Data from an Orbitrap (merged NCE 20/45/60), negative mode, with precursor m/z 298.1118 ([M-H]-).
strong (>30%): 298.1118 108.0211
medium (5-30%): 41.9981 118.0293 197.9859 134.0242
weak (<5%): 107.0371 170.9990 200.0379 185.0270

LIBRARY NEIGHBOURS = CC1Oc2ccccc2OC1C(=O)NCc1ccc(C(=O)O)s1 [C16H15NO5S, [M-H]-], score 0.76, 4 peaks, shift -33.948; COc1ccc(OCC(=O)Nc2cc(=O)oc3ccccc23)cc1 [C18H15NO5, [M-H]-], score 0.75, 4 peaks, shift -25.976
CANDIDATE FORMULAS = C14H21NO4S (-0.2 ppm), C7H16ClF2N9 (+1.8 ppm), C13H19FN3O2P (-2.7 ppm), C8H22N5O3PS (+3.3 ppm), C14H19ClFN3O (-3.3 ppm); 15 CHNOPSFCl formulas within 5 ppm
FORMULA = C14H21NO4S
FRAGMENTS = 197.9859 C7H4NO4S-, 41.9981 CNO-
SMILES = CCOc1ccc(S(=O)(=O)NC(=O)CC(C)(C)C)cc1
